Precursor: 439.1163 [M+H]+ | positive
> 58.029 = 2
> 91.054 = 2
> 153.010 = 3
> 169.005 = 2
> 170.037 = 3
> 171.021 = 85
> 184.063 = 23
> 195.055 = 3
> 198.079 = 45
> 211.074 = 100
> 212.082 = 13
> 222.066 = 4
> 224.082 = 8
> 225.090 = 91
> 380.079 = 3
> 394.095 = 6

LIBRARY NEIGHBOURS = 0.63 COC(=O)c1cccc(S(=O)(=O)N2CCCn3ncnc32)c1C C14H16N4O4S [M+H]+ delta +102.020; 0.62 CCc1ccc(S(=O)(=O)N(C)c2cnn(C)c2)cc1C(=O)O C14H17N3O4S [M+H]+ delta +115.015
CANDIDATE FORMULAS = C22H19ClN4O4 (-1.0 ppm), C18H25F2O6PS (+2.9 ppm), C27H18O6 (-3.0 ppm); 143 CHNOPSFCl formulas within 5 ppm
FORMULA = C22H19ClN4O4
PRECURSOR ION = C22H20ClN4O4+
FRAGMENTS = 394.095 C21H17ClN3O3+, 224.082 C13H10N3O+, 222.066 C13H8N3O+, 212.082 C12H10N3O+, 171.021 C8H8ClO2+
SMILES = COc1cc(CNc2cccc(-c3nc4ncccc4o3)c2)cc(Cl)c1OCC(N)=O
INSTRUMENT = Orbitrap ID-X
COLLISION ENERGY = 60% (normalized)
